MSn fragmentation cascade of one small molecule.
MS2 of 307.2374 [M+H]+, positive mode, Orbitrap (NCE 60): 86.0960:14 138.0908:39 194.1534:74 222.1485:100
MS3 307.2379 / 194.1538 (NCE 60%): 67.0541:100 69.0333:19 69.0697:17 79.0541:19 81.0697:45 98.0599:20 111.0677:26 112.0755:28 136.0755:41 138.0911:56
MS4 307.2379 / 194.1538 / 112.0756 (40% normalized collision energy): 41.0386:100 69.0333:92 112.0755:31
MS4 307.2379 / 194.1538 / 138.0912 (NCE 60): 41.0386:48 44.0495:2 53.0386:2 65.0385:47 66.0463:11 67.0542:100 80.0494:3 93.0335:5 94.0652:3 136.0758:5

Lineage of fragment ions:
C18H31N2O2+, minus C6H11NO gives C12H20NO+, minus C6H10 gives C6H10NO+
C18H31N2O2+, minus C6H11NO gives C12H20NO+, minus C4H8 gives C8H12NO+
- Which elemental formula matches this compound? C18H30N2O2
- Please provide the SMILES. CC12CCC(C(=O)NCCN3CCCCC3)(CC1=O)C2(C)C
